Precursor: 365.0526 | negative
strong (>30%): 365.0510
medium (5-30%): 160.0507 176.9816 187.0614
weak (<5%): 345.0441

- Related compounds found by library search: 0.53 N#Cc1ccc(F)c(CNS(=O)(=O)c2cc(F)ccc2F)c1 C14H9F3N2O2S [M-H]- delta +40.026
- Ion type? [M-H]-
- what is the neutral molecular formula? C15H12F2N4O3S
- Give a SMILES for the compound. O=c1c2c(nc3cc[nH]n13)CCN(S(=O)(=O)c1cc(F)cc(F)c1)C2
- MS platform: Orbitrap ID-X
- Which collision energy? NCE 20%
